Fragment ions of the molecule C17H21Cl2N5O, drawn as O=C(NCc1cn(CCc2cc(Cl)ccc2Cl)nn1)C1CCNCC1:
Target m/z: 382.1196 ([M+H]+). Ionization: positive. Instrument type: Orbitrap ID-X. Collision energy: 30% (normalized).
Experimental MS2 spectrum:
# M/Z, height, label
271.0511, 47.4, C11H13Cl2N4+
244.0290, 3.5, 
243.0450, 10.2, 
226.0185, 74.1, 
197.9870, 3.1, 
172.9919, 5.3, C8H7Cl2+
165.1022, 4.3, 
158.9762, 3.5, C7H5Cl2+
112.0755, 100.0, C6H10NO+
86.0599, 4.8, C4H8NO+
84.0806, 10.0, C5H10N+
80.0493, 3.5, C5H6N+
